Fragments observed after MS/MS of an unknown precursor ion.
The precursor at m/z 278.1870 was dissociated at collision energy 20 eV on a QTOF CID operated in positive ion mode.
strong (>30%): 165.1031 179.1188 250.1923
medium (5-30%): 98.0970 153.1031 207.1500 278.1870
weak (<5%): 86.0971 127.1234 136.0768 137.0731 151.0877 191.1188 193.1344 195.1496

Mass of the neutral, [M+H]+ basis: 278.1870 - 1.0073 = 277.1797 Da
Candidates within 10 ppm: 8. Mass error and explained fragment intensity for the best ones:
C12H24FN3O3 -1.6 ppm, 25%
C15H23N3O2 +2.5 ppm, 99%
C10H24ClN7 +5.6 ppm, 69%
C8H20FN9O +8.1 ppm, 97%
Taking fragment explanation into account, C15H23N3O2 ranks highest (+2.5 ppm; RDBE 6).
Top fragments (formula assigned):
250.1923 C14H24N3O+, loss of carbon monoxide (CO)
207.1500 C12H19N2O+, loss of C3H5NO
179.1188 C10H15N2O+, loss of C5H9NO
165.1031 C9H13N2O+, loss of C6H11NO
153.1031 C8H13N2O+, loss of C7H11NO
136.0768 C8H10NO+, loss of C7H14N2O
98.0970 C6H12N+, loss of C9H12N2O2
These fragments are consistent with (3S)-4-[(6-ethoxypyridin-2-yl)methyl]-3-ethyl-1,4-diazepan-2-one, C15H23N3O2 (CCOc1cccc(CN2CCCNC(=O)C2CC)n1).
